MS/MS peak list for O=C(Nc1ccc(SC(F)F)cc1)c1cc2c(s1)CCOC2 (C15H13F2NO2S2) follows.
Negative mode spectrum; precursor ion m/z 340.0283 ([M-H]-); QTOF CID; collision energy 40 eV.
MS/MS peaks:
Intense: 150.0020 [C7H4NOS-],109.0113 [C6H5S-],259.0130 [C13H9NOS2-],289.0234 [C14H11NO2S2-],139.0224 [C7H7OS-]
Moderate: 310.0177 [C14H10F2NOS2-]
Faint: 290.0225,140.9840,148.9940 [C7H3NOS-]
